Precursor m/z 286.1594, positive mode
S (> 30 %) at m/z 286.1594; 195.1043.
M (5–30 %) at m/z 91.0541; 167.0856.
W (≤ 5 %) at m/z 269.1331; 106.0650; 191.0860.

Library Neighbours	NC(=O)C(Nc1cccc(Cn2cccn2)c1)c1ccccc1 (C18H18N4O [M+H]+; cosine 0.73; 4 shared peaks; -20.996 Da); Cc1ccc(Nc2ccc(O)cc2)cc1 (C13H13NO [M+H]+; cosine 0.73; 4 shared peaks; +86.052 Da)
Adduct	[M+H-H2O]+
Formula	C21H21NO
Groups	alcohol; primary amine; benzene ring
Smiles	c1cccc(CC(N)C(O)(c2ccccc2)c2ccccc2)c1
Instrument	Orbitrap ID-X
Collision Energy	NCE 20%
